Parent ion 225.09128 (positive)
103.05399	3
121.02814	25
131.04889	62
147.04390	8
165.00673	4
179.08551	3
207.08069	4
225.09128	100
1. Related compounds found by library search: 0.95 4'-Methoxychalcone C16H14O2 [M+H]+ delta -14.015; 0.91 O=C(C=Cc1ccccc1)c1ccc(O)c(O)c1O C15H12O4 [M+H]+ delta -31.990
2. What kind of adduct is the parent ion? [M+H]+
3. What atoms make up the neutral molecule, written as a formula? C15H12O2
4. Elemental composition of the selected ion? C15H13O2+
5. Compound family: Chalcones and dihydrochalcones
6. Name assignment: 4'-Hydroxychalcone
7. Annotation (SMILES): c1cc(C(=O)C=Cc2ccccc2)ccc1O
8. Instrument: Orbitrap ID-X
9. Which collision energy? NCE 20%
